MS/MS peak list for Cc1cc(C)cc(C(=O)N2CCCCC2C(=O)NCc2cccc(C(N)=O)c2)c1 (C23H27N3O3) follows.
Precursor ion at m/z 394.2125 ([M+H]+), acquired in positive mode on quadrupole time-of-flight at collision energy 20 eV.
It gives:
133.0653 5 C9H9O+
216.1391 28 C14H18NO+
244.1339 100 C15H18NO2+
CCS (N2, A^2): 193.4
